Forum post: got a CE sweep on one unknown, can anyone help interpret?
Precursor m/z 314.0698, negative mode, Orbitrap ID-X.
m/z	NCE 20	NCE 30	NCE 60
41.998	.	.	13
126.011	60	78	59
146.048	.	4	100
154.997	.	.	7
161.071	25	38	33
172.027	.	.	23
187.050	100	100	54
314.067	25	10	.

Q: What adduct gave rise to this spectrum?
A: [M-H]-
Q: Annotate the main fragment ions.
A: 41.998 CNO-
Q: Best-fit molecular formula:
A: C16H14ClN3O2
Q: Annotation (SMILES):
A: CN1C(=O)Cc2cc(NC(=O)Nc3cccc(Cl)c3)ccc21
